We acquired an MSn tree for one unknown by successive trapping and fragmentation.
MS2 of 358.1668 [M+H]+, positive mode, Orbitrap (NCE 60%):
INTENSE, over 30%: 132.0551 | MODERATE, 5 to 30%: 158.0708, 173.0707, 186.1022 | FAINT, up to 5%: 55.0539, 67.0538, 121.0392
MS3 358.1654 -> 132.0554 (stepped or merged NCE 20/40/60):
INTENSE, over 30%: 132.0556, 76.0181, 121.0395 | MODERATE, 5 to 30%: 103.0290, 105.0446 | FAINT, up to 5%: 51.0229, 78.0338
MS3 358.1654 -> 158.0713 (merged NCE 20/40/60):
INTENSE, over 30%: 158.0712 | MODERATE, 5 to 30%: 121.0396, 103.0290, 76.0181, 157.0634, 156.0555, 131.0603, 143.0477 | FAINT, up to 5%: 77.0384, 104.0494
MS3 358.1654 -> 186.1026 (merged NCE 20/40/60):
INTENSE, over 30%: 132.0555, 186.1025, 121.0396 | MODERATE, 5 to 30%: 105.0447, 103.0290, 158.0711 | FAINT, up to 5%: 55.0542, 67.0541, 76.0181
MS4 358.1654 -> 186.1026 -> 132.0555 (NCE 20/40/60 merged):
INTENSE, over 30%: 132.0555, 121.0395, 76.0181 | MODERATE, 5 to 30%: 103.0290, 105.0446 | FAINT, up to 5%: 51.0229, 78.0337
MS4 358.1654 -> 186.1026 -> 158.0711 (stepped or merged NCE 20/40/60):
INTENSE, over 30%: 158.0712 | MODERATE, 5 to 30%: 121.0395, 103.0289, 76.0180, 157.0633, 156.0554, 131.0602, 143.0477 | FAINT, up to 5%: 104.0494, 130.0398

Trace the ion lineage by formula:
C21H20N5O+ -(C14H14N2O)-> C7H6N3+
C21H20N5O+ -(C12H12N2O)-> C9H8N3+
C21H20N5O+ -(C10H8N2O)-> C11H12N3+ -(C4H6)-> C7H6N3+
C21H20N5O+ -(C10H8N2O)-> C11H12N3+ -(C2H4)-> C9H8N3+
1. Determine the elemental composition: C21H19N5O
2. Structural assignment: c1cccc(-c2ccc(=O)n(C3CCN(c4cc(C#N)ccn4)CC3)n2)c1
